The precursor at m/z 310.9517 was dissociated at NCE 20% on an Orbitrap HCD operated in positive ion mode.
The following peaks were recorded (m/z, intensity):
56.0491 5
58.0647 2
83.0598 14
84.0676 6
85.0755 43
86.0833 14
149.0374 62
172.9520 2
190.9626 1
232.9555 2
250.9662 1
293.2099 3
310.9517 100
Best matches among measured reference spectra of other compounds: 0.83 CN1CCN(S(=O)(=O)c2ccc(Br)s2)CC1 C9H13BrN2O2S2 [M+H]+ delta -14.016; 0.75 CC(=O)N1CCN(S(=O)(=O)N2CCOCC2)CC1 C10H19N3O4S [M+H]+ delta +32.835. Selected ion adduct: [M+H]+. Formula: C8H11BrN2O2S2. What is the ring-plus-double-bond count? 4. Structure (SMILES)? O=S(=O)(c1ccc(Br)s1)N1CCNCC1.
